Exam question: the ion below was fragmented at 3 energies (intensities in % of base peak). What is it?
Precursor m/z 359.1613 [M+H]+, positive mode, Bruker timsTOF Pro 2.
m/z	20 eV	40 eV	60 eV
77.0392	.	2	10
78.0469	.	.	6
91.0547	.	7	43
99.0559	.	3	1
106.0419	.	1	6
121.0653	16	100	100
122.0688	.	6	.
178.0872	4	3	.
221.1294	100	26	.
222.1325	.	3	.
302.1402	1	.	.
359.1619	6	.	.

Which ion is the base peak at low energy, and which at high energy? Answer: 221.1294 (C12H17N2O2+) and 121.0653 (C8H9O+), respectively.
Fragments	221.1294 C12H17N2O2+; 121.0653 C8H9O+; 91.0547 C7H7+
Formula	C19H22N2O5
Smiles	COc1cccc(CN(C)C(=O)NCCOc2ccc3c(c2)OCO3)c1
